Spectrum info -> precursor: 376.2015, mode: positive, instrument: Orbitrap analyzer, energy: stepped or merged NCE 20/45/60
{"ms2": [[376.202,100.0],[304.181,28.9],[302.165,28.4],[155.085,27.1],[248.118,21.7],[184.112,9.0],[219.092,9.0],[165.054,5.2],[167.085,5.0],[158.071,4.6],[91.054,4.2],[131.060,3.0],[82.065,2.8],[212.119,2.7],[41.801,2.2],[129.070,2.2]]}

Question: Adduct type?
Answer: [M+H]+
Question: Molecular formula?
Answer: C23H25N3O2
Question: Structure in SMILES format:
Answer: CCOC(=O)c1nc(N2CCC(Cc3ccccc3)CC2)c2ccccc2n1
